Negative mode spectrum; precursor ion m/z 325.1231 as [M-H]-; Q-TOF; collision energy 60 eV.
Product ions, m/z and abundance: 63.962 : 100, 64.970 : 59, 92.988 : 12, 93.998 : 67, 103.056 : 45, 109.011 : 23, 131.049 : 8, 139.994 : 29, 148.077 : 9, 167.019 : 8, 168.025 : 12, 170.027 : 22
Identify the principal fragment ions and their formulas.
93.998 CH4NO2S-; 64.970 HO2S-; 63.962 O2S-
Q: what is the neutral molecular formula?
C15H22N2O4S
Canonical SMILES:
CNS(=O)(=O)c1ccc(CCC(=O)NCC2CCOC2)cc1
